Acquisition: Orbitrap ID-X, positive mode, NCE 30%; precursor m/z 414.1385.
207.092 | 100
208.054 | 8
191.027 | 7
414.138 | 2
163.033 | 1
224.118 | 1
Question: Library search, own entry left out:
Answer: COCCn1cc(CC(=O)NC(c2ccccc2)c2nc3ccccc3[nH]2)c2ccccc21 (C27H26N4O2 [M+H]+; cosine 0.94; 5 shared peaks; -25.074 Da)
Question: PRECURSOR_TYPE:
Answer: [M+H]+
Question: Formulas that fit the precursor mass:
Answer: C23H19N5OS (+0.5 ppm), C22H21ClFN3O2 (+1.4 ppm), C10H24ClF3N7O3P (-1.6 ppm), C22H23NO5S (+3.7 ppm); 81 CHNOPSFCl formulas within 5 ppm
Question: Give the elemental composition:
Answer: C23H19N5OS
Question: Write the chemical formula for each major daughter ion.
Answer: 208.054 C9H10N3OS+, 207.092 C14H11N2+, 191.027 C9H7N2OS+
Question: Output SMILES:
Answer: c1ccc2[nH]c(C(NC(=O)Cc3csc(-n4cccc4)n3)c3ccccc3)nc2c1
